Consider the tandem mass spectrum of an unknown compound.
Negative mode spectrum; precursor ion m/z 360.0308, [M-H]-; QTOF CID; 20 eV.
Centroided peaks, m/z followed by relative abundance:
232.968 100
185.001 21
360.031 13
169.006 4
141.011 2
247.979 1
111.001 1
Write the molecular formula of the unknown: C14H16ClNO6S. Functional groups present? carboxylic acid, ester, methoxy, sulfonamide, benzene ring, pyrrolidine, aryl chloride. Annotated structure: COC(=O)c1ccc(S(=O)(=O)N2CCCC2(C)C(=O)O)cc1Cl.
